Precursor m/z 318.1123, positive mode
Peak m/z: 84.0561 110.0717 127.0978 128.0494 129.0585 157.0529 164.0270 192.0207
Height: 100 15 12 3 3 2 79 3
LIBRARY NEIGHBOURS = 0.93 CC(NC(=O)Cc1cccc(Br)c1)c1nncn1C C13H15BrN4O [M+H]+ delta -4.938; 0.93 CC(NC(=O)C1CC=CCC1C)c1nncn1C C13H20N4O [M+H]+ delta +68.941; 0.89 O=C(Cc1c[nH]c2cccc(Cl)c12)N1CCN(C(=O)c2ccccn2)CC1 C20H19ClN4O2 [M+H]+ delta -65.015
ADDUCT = [M+H]+
CANDIDATE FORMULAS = C12H16F5NO3 (0.0 ppm), C15H16ClN5O (+2.2 ppm), C10H16FN7O2S (-6.3 ppm), C13H20NO6P (+6.9 ppm), C8H21ClN5O4P (+9.6 ppm); 55 CHNOPSFCl formulas within 10 ppm
FORMULA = C15H16ClN5O
SMILES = CC(NC(=O)Cc1c[nH]c2cc(Cl)ccc12)c1nncn1C
INSTRUMENT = Bruker timsTOF Pro 2
COLLISION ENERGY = 40 eV
CCS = 172.5
